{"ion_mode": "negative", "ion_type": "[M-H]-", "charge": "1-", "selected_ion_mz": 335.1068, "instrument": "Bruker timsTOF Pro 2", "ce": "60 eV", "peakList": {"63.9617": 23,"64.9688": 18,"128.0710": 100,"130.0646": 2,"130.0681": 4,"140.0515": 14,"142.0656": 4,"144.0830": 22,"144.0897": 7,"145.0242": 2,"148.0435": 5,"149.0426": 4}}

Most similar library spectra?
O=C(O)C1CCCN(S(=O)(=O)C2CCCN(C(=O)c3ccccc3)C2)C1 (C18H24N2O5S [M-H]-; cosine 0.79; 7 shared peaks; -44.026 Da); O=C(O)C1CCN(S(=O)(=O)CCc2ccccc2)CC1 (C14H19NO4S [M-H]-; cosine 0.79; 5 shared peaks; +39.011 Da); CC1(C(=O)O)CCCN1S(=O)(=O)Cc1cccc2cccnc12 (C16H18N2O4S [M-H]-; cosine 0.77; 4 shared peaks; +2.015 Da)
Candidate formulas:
C16H20N2O4S (-0.9 ppm), C10H23Cl2FN4O3 (+2.8 ppm), C9H23ClFN4O4P (+3.4 ppm); 77 CHNOPSFCl formulas within 10 ppm
Which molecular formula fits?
C16H20N2O4S
Major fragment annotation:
148.0435 C5H10NO2S-; 144.0830 C10H10N-; 128.0710 C6H10NO2-; 64.9688 HO2S-; 63.9617 O2S-
Molecular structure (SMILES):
Cc1cc(C#N)cc(C)c1CS(=O)(=O)N1CCCC(C(=O)O)C1
